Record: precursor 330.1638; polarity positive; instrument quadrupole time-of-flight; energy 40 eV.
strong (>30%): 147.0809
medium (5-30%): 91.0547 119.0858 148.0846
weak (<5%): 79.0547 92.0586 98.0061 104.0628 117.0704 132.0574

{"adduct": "[M+H]+", "neutral_mass": "329.1562", "precursor_ion": "C18H24N3OS+", "fragments": "147.0809 C10H11O+; 119.0858 C9H11+; 91.0547 C7H7+", "diagnostic_ions": "91.0547 = benzyl/tropylium", "formula": "C18H23N3OS", "rdbe": "9", "groups": "amide, tertiary amine, benzene ring, piperazine, thiazole", "smiles": "CC(C)c1ccc(C(=O)N2CCN(Cc3cncs3)CC2)cc1"}
